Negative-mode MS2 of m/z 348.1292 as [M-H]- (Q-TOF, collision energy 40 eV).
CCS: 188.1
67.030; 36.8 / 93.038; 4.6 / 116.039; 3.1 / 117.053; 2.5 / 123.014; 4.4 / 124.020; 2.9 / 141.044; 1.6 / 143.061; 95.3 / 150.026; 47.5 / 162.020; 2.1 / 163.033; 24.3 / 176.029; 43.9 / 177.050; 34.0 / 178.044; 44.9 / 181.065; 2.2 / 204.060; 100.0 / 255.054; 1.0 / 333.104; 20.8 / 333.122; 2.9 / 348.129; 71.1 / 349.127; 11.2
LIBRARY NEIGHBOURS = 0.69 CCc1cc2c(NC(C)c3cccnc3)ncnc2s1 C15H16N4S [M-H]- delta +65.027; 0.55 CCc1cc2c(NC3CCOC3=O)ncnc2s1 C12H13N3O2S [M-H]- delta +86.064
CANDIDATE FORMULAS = C9H24ClN5O7 (+0.1 ppm), C19H19N5S (+1.0 ppm), C12H23ClF3N3O3 (-4.4 ppm), C11H20FN7O3S (+9.3 ppm), C12H20FN5O6 (-9.4 ppm); 64 CHNOPSFCl formulas within 10 ppm
FORMULA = C19H19N5S
FRAGMENTS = 204.060 C10H10N3S-, 150.026 C7H6N2S-, 143.061 C9H7N2-
SMILES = Cc1sc2ncnc(NC(C)c3cccc(-n4cccn4)c3)c2c1C
NAME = 5,6-dimethyl-N-{1-[3-(1H-pyrazol-1-yl)phenyl]ethyl}thieno[2,3-d]pyrimidin-4-amine
